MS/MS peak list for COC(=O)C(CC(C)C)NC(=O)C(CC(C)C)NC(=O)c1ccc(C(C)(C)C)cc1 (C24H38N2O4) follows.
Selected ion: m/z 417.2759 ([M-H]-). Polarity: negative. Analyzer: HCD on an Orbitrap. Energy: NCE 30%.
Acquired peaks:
High, above 30% of base peak: 176.1067; 323.1381; 371.1411; 341.2578; 107.0368 | Mid, 5-30%: 140.0706; 248.0734; 122.0602; 208.1327; 174.0910; 200.0702; 356.1178; 160.0755 | Low, below 5%: 41.9980; 134.0601
